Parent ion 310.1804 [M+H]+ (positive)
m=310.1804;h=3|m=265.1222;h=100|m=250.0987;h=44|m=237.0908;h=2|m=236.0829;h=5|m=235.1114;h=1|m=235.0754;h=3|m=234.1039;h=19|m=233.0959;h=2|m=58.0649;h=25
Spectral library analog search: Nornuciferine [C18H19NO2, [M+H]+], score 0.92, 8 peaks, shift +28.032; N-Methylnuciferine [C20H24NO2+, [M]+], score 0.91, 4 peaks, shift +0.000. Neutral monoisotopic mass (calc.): 309.1729. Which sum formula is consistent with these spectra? C20H23NO2. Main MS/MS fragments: 265.1222 C18H17O2+, 250.0987 C17H14O2+, 236.0829 C16H12O2+, 234.1039 C17H14O+, 58.0649 C3H8N+. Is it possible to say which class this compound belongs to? Alkaloids and derivatives / 6,6a-secoaporphines. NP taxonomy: Alkaloids; Tyrosine alkaloids. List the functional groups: methoxy; tertiary amine; benzene ring. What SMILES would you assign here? c1cc2c(CCN(C)C)cc(OC)c(OC)c2c2ccccc12. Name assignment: Atherosperminine. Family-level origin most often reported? Annonaceae. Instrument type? Orbitrap ID-X. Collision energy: 30% (normalized).
